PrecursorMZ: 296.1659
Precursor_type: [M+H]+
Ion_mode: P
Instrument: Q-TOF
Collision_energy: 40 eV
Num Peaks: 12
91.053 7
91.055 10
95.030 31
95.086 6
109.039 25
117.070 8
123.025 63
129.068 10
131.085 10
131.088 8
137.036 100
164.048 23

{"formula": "C16H22FNO3", "rdbe": "6", "groups": "amide; alcohol; benzene ring; aryl fluoride", "smiles": "CC(C)(CNC(=O)c1cccc(F)c1)C1(O)CCOCC1"}
